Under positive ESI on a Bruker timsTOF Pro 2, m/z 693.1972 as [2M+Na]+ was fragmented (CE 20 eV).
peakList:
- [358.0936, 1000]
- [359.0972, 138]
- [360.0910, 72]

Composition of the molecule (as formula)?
C16H18ClN3O3
What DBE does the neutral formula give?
9
